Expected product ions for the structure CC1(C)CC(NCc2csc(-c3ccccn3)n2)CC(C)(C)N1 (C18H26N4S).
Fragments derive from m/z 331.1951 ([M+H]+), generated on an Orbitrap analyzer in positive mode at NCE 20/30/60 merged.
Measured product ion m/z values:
pic 58.065 intensité 1000 | pic 140.143 intensité 736 | pic 331.195 intensité 225 | pic 175.032 intensité 185
pic 218.075 intensité 120 | pic 55.054 intensité 54 | pic 70.995 intensité 48 | pic 192.059 intensité 41
pic 84.081 intensité 31
